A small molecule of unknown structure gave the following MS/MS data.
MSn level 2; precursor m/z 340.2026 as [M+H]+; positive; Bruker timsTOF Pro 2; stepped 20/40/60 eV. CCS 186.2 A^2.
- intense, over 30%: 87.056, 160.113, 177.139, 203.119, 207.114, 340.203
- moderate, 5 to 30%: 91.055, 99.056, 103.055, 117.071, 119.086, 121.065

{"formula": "C20H25N3O2", "smiles": "O=C(NCCN1CCc2ccccc2C1)NC(CO)c1ccccc1"}
